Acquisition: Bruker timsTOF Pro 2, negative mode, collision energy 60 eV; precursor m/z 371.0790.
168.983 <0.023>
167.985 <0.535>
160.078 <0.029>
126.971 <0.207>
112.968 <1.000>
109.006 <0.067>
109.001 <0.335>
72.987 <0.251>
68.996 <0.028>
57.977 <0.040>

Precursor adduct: [M-H]-. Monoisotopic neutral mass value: 372.0868. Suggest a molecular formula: C15H15F3N4O2S. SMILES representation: COc1ccc(C(NC(=O)Nc2nnc(C(F)(F)F)s2)C2CC2)cc1.
